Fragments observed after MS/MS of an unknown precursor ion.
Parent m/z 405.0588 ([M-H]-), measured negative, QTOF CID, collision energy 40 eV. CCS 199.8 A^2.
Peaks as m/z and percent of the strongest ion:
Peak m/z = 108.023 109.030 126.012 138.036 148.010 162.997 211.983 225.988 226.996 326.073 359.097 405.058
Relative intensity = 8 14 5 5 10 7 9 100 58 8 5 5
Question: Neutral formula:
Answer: C18H18N2O5S2
Question: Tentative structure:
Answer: CCOc1ccccc1OCC(=O)Nc1nc2ccc(S(C)(=O)=O)cc2s1
Question: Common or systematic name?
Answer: 2-(2-ethoxyphenoxy)-N-(6-methanesulfonyl-1,3-benzothiazol-2-yl)acetamide
